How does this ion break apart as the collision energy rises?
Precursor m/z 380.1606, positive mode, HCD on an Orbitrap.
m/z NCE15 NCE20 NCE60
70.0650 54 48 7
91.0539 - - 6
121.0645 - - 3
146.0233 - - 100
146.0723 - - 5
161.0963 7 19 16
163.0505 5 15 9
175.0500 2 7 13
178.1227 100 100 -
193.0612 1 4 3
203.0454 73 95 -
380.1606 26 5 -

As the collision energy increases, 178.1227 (C11H16NO+) gives way to 146.0233 (C8H4NO2+) as the dominant ion.
Question: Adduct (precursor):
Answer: [M+H]+
Question: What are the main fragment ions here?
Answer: 203.0454 C10H7N2O3+, 178.1227 C11H16NO+, 175.0500 C9H7N2O2+, 163.0505 C8H7N2O2+, 161.0963 C11H13O+, 146.0233 C8H4NO2+, 70.0650 C4H8N+
Question: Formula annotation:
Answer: C21H21N3O4
Question: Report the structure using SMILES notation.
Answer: COc1ccc(C2CCCN2C(=O)Cn2c(=O)[nH]c3ccccc3c2=O)cc1
